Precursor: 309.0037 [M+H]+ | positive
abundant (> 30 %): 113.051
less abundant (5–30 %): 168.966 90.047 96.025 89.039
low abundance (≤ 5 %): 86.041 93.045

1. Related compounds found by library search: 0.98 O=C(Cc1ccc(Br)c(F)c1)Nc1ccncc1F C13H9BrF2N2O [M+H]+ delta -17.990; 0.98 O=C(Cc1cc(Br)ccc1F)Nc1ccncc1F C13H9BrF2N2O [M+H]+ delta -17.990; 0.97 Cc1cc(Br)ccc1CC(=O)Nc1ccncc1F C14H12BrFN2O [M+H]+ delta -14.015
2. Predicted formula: C13H10BrFN2O
3. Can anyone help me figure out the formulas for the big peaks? 113.051 C5H6FN2+, 96.025 C5H3FN+, 90.047 C7H6+, 89.039 C7H5+
4. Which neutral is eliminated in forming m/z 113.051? C8H5BrO
5. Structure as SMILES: O=C(Cc1ccccc1Br)Nc1ccncc1F
6. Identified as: 2-(2-bromophenyl)-N-(3-fluoropyridin-4-yl)acetamide
7. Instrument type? Bruker timsTOF Pro 2
8. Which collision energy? 60 eV
9. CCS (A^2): 158.8
